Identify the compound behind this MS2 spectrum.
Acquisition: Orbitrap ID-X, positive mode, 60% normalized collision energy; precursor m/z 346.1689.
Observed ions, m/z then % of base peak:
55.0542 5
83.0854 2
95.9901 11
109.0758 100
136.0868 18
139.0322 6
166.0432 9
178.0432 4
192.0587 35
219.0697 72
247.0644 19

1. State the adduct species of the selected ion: [M+H]+
2. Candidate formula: C17H23N5OS
3. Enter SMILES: Cc1cc(C)n(-c2cc(SCC(=O)NC3CCCCC3)ncn2)n1
